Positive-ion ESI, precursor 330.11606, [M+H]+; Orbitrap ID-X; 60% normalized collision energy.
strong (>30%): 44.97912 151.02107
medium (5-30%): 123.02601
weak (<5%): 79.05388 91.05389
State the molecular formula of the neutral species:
C18H19NO3S
Identify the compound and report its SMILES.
CCC1(C)Oc2ccc(NC(=O)c3ccccc3SC)cc2O1
Any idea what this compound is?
N-(2-ethyl-2-methyl-1,3-benzodioxol-5-yl)-2-(methylsulfanyl)benzamide
